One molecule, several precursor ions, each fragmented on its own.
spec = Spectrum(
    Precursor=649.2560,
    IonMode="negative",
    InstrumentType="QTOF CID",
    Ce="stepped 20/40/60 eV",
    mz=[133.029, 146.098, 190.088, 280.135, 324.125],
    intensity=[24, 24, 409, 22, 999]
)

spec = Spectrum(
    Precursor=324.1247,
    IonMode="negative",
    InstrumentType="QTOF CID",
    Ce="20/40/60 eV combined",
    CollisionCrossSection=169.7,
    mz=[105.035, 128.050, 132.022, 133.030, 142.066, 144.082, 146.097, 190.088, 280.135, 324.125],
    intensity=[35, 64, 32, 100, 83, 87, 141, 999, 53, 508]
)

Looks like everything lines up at 325.1316 from 649.2560 as [2M-H]-, 325.1320 from 324.1247 as [M-H]- neutral.
1. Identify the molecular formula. C19H19NO4
2. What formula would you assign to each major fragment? from the [2M-H]- precursor, 324.125 C19H18NO4-, 190.088 C11H12NO2-
3. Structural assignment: O=C(O)CC1CCN(C(=O)Cc2ccc(O)cc2)c2ccccc21
